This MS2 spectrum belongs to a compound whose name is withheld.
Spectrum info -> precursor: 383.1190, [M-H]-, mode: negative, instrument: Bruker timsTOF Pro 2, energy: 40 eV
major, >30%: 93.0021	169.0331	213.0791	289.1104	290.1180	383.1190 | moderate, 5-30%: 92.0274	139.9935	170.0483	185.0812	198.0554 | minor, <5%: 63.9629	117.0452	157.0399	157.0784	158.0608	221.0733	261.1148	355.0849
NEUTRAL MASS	384.1256
PRECURSOR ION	C19H19N4O3S-
FRAGMENTS	289.1104 C17H13N4O-, 213.0791 C11H9N4O-, 93.0021 C2H5O2S-
FORMULA	C19H20N4O3S
RDBE	12
GROUPS	amide; benzene ring
SMILES	CCS(=O)(=O)c1cccc(C(=O)Nc2cccc(-c3nnc(C)n3C)c2)c1
